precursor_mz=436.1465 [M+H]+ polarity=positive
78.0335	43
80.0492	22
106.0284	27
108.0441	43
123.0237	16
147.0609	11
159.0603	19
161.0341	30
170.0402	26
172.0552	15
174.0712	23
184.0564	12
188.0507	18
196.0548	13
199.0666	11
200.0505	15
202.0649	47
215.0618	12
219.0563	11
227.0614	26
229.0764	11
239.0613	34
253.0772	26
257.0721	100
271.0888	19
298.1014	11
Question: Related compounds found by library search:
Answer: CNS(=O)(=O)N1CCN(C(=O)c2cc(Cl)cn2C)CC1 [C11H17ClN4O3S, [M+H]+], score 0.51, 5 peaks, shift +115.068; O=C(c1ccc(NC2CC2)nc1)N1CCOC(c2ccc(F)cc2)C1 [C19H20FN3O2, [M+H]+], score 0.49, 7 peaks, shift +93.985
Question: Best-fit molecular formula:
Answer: C24H19F2N3O3
Question: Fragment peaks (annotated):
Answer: 257.0721 C14H10FN2O2+, 239.0613 C14H8FN2O+, 227.0614 C13H8FN2O+, 174.0712 C11H9FN+, 161.0341 C8H5N2O2+
Question: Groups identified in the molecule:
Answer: amide, benzene ring, pyridine, morpholine, aryl fluoride
Question: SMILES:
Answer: Cc1noc2nc(-c3ccc(F)cc3)cc(C(=O)N3CCOC(c4cccc(F)c4)C3)c12
Question: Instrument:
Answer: Orbitrap ID-X
Question: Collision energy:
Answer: NCE 60
